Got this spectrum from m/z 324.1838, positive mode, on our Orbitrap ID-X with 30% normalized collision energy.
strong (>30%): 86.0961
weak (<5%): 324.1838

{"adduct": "[M+H]+", "neutral_mass": "323.1764", "candidate_formulas": "C17H26ClN3O (+0.3 ppm), C15H25N5OS (-4.5 ppm), C15H31ClNO2P (-4.9 ppm); 10 CHNOPSFCl formulas within 5 ppm", "formula": "C17H26ClN3O", "groups": "amide; tertiary amine; benzene ring; pyrrolidine; aryl chloride", "smiles": "CCC(C(=O)NC1CCN(C)C1c1ccc(Cl)cc1)N(C)C", "name": "N-[2-(4-chlorophenyl)-1-methylpyrrolidin-3-yl]-2-(dimethylamino)butanamide"}
